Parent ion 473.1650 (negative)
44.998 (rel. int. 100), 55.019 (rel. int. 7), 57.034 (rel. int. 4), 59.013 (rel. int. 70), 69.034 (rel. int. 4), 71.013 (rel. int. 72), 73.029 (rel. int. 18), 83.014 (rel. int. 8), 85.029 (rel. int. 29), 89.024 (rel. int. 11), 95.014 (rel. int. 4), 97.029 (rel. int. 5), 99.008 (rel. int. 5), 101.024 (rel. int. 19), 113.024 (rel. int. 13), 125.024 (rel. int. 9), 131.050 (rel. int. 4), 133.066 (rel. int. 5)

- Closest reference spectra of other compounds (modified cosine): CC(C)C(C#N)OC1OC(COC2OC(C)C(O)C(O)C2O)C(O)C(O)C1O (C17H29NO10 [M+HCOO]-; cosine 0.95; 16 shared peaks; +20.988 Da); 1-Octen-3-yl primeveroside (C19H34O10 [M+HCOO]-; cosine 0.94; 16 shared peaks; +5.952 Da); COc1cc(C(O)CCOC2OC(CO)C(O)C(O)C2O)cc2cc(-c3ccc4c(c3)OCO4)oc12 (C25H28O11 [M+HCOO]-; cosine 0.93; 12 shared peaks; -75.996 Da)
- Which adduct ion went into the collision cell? [M+HCOO]-
- Determine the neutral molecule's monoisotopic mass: 428.1682
- Provide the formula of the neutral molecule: C20H28O10
- Top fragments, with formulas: 113.024 C5H5O3-; 101.024 C4H5O3-; 89.024 C3H5O3-; 85.029 C4H5O2-; 73.029 C3H5O2-; 71.013 C3H3O2-; 59.013 C2H3O2-; 44.998 CHO2-
- Structurally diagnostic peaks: 113.024 = hexuronic-acid or hexose ring fragment, 59.013 = acetate or sugar cross-ring ion
- Unsaturation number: 7
- Molecular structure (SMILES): OCC1OC(OCC2OC(OCC=Cc3ccccc3)C(O)C(O)C2O)C(O)C1O
- So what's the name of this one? Rosarin
- Common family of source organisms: Crassulaceae
- MS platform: Orbitrap ID-X
- CE: 60% (normalized)
